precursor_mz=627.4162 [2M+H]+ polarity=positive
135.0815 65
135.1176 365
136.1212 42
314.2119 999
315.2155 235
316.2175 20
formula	C20H27NO2
groups	amide; methoxy; benzene ring
smiles	c1cc(CCNC(=O)C23CC4CC(CC(C4)C2)C3)ccc1OC
instrument	Bruker timsTOF Pro 2
collision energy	stepped 20/40/60 eV
ccs	260.2
